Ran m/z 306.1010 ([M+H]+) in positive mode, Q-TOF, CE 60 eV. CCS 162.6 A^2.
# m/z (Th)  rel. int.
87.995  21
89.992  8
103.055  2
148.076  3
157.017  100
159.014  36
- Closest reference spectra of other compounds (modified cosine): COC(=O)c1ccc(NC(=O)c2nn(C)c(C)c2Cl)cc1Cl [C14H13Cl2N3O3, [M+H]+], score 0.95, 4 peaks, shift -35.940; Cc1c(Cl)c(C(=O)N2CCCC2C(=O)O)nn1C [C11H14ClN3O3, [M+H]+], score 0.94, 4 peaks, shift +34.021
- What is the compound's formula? C15H16ClN3O2
- What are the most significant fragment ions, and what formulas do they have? 157.017 C6H6ClN2O+
- What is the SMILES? Clc1c(C(=O)N2CCCc3cccc(O)c32)nn(C)c1C
